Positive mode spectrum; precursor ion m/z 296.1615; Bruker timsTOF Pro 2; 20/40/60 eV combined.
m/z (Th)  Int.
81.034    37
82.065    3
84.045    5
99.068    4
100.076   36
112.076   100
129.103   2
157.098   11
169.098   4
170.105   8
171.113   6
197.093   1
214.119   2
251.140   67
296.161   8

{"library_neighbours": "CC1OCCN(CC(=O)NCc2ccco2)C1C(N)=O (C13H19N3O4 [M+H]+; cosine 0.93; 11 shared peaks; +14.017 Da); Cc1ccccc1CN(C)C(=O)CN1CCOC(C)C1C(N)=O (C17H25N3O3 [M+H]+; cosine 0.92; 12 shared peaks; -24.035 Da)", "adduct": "[M+H]+", "formula": "C14H21N3O4", "neutral_losses": "CH3NO (formamide (or NH3 + CO)) to 251.140", "rdbe": "6", "smiles": "CC1OCCN(CC(=O)N(C)Cc2ccco2)C1C(N)=O"}
